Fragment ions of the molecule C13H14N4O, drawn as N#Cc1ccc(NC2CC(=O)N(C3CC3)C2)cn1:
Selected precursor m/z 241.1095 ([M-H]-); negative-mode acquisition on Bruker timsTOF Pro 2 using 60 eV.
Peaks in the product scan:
S [30-100%] | 91.0308, 118.0408
M [5-30%] | 103.0307, 116.0250, 142.0405
W [0-5%] | 119.0512
Ion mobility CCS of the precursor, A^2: 158.8
